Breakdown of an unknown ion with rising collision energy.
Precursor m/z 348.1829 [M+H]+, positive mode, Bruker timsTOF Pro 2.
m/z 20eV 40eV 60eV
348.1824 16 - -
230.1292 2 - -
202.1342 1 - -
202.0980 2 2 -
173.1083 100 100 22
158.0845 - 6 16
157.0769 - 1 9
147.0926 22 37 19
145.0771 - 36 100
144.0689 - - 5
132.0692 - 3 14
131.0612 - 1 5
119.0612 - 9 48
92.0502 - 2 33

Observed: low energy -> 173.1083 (C11H13N2+) base peak; high energy -> 145.0771 (C9H9N2+) base peak.
Question: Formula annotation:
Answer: C20H21N5O
Question: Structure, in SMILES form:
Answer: O=C(CNC(C)c1nc2ccccc2n1CC)Nc1ccc(C#N)cc1
